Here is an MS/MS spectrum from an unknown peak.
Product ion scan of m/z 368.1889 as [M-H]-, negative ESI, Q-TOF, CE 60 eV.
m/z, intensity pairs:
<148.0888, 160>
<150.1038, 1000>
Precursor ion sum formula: C20H23FN5O-. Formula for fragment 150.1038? C8H12N3-. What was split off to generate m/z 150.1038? C12H11FN2O. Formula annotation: C20H24FN5O. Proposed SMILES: Cn1cc(CCNC(=O)N2CCCCC2c2ncc[nH]2)c2ccc(F)cc21.
